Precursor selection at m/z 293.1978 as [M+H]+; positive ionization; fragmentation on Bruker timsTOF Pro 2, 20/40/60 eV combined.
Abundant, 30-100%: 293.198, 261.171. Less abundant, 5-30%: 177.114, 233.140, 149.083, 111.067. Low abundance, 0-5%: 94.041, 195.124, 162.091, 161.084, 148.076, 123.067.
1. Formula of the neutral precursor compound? C15H24N4O2
2. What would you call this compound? N2-[(1-methoxycyclobutyl)methyl]-N4-(oxan-3-yl)pyrimidine-2,4-diamine
3. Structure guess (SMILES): COC1(CNc2nccc(NC3CCCOC3)n2)CCC1
